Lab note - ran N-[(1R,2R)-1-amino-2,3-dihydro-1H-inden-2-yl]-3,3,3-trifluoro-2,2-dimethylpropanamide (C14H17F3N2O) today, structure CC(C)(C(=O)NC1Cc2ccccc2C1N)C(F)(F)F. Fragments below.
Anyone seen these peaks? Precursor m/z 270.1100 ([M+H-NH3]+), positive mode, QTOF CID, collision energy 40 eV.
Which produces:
# Strong
91.036 [C4H5F2+]
# Medium
71.030 [C4H4F+], 111.042 [C4H6F3+]
